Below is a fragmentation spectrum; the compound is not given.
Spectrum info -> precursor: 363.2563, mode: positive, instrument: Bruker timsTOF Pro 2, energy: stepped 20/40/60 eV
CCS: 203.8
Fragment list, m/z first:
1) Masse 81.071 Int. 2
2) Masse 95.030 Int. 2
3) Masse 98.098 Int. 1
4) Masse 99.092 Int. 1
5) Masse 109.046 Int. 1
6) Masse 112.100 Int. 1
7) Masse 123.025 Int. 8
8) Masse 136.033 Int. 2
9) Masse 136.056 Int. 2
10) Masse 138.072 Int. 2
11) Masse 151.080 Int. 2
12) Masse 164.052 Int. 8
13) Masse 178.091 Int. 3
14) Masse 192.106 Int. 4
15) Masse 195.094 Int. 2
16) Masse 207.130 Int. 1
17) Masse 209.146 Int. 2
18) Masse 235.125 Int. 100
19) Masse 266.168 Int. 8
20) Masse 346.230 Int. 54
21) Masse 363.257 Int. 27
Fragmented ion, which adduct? [M+H]+. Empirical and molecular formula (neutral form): C20H31FN4O. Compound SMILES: CCN1CCN(c2ccc(C(=O)N(C)C3CCC(N)CC3)cc2F)CC1.
